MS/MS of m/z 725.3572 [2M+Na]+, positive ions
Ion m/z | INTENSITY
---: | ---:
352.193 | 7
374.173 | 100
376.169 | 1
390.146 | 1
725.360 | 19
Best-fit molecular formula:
C22H25NO3
Elemental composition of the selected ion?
C44H50N2NaO6+
double_bond_equivalents:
11
Which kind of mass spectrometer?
Bruker timsTOF Pro 2
Energy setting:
20 eV
Collision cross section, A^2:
267.0
